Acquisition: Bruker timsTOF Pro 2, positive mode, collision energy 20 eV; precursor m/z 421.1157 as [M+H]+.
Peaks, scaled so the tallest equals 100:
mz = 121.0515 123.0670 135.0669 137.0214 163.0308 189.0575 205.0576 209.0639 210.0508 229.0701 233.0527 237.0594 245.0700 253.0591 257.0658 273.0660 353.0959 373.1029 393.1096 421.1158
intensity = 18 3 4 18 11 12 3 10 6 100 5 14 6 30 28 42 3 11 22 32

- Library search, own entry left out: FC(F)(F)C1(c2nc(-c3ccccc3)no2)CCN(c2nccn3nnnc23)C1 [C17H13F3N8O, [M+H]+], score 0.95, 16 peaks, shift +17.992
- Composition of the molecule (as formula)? C17H12F4N8O
- Interpreted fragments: 273.0660 C12H9F4N2O+, 253.0591 C12H8F3N2O+, 163.0308 C8H4FN2O+
- Substructures: benzene ring, pyrrolidine, trifluoromethyl, aryl fluoride
- Report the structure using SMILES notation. Fc1cccc(-c2noc(C3(C(F)(F)F)CCN(c4nccn5nnnc45)C3)n2)c1
